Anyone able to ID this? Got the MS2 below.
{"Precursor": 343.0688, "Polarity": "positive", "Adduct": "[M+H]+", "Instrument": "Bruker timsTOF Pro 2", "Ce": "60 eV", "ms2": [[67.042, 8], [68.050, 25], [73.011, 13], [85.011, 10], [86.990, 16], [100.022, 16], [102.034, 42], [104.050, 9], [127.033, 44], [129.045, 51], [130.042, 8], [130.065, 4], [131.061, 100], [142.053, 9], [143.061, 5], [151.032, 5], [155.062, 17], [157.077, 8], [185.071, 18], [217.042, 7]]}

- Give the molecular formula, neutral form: C16H14N4OS2
- Inferred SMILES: N#Cc1ccc(N2CCC(Sc3nnc(C4CC4)s3)C2=O)cc1
